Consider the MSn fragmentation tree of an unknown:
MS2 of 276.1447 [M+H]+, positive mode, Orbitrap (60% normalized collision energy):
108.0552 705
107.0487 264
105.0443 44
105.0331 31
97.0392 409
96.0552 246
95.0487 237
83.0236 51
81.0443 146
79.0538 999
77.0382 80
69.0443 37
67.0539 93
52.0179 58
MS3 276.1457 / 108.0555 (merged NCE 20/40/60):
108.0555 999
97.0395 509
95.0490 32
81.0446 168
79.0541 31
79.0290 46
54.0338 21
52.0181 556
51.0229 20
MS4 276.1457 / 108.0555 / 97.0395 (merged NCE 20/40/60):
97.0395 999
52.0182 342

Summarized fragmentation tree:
C13H18N5O2+, minus C8H12N2O2 gives C5H6N3+
1. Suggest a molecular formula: C13H17N5O2
2. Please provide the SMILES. Cc1noc(C2CC(O)C(CNc3cnccn3)C2)n1
